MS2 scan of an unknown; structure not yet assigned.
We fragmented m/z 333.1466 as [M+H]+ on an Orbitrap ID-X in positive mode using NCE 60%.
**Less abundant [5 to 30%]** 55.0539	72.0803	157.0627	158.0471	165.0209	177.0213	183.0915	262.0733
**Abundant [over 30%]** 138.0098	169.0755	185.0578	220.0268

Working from [M+H]+: M = 333.1466 - 1.0073 = 332.1393 Da.
Accurate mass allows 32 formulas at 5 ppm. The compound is C17H21ClN4O (-3.2 ppm, 9 rings plus double bonds).
What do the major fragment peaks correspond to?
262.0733 C13H13ClN3O+, loss of C4H9N
220.0268 C10H7ClN3O+, loss of C7H15N
183.0915 C12H11N2+, loss of C5H11ClN2O
177.0213 C9H6ClN2+, loss of C8H16N2O
169.0755 C11H9N2+, loss of C6H13ClN2O
72.0803 C4H10N+, loss of C13H12ClN3O
55.0539 C4H7+, loss of C13H15ClN4O
Fragment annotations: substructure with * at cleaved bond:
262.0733 *C(=O)Nc1cnn(-c2ccccc2Cl)c1C(C)C
220.0268 *C(=O)Nc1cnn(-c2ccccc2Cl)c1*
183.0915 *c1ccccc1-n1ncc(*)c1C(C)C
177.0213 *c1cnn(-c2ccccc2Cl)c1*
These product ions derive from CC1CN(C(=O)Nc2cnn(-c3ccccc3Cl)c2C(C)C)C1, molecular formula C17H21ClN4O.
